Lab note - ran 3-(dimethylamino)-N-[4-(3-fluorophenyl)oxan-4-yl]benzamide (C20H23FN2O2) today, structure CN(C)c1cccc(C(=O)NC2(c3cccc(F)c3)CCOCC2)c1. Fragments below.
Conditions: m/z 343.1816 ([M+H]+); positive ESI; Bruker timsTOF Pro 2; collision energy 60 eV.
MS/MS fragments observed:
106.065 ... 74% / 107.073 ... 85% / 109.045 ... 91% / 120.081 ... 53% / 122.097 ... 61% / 134.059 ... 86% / 149.073 ... 55% / 150.079 ... 100%
CCS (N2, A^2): 193.9
